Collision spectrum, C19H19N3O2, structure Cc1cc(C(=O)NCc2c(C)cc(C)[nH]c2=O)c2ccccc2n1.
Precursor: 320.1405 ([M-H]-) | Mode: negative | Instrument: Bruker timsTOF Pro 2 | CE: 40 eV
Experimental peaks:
strong: 122.060 [C7H8NO-] 142.067 [C10H8N-]
medium: 134.060 [C8H8NO-] 185.071 [C11H9N2O-] 185.083
